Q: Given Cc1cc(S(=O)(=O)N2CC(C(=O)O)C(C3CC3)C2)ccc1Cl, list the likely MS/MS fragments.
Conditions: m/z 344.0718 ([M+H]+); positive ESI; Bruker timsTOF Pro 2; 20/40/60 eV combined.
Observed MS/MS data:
m=125.016 h=100 | m=188.978 h=50 | m=326.063 h=40 | m=218.004 h=18 | m=89.039 h=16 | m=153.022 h=11 | m=109.065 h=9 | m=99.000 h=9
CCS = 174.9
